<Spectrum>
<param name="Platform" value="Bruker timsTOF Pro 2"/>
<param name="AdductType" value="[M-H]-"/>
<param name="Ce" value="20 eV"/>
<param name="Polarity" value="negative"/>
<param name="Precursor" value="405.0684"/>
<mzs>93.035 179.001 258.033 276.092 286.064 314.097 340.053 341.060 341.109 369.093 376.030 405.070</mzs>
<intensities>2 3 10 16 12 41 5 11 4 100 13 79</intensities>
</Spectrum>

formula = C19H19ClN2O4S
groups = amide, sulfonamide, benzene ring, aryl chloride
smiles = c1(C(=O)NC2CCOc3ccccc32)ccc(Cl)c(S(=O)(=O)NC2CC2)c1
